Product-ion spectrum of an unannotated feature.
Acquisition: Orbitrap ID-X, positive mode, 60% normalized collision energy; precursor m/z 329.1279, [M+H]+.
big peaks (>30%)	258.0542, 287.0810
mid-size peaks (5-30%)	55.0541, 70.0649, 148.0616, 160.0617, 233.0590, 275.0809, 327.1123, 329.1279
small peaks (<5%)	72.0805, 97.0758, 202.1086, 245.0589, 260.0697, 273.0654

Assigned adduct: [M+H]+. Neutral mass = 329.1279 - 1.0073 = 328.1206 Da.
At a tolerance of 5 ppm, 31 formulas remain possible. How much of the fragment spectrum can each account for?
C13H20N4O4S +0.3 ppm, 91%
C11H14F2N8O2 -0.5 ppm, 99%
C16H17ClN6 +0.9 ppm, 100%
C11H22F2N4OS2 +1.0 ppm, 91%
C16H16F4N2O +2.3 ppm, 95%
Best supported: C16H17ClN6, mass error +0.9 ppm, RDBE 11.
Candidate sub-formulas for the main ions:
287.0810 C13H12ClN6+, loss of C3H6
275.0809 C12H12ClN6+, loss of C4H6
258.0542 C12H9ClN5+, loss of pyrrolidine (C4H9N)
202.1086 C10H12N5+, loss of C6H6ClN
160.0617 C7H6N5+, loss of C9H12ClN
148.0616 C6H6N5+, loss of C10H12ClN
72.0805 C4H10N+, loss of C12H8ClN5
70.0649 C4H8N+, loss of C12H10ClN5; pyrrolinium (proline/pyrrolidine immonium)
55.0541 C4H7+, loss of C12H11ClN6
Output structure n1c(N2CCCC2)nc2c(cnn2C)c1Nc1cccc(Cl)c1, formula C16H17ClN6.
